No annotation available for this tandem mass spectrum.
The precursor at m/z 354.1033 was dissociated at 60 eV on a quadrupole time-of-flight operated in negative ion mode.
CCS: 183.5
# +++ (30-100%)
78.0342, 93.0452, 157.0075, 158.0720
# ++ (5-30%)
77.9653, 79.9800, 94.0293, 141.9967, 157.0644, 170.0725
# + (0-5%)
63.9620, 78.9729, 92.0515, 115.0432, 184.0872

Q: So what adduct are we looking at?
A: [M-H]-
Q: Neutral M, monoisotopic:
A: 355.1103
Q: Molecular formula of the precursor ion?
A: C17H16N5O2S-
Q: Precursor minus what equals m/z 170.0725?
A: C7H8N2O2S
Q: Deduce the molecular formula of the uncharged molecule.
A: C17H17N5O2S
Q: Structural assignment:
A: O=S(=O)(NC1CCc2nnc(-c3ccccc3)n2C1)c1cccnc1
